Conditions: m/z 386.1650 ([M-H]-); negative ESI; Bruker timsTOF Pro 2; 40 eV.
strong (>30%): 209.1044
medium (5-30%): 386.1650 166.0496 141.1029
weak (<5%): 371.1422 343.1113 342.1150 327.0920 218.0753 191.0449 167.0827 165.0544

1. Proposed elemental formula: C19H25N5O2S
2. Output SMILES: CC(C)C1C(=O)NCCN1C(=O)Nc1nnc(C(C)(C)c2ccccc2)s1
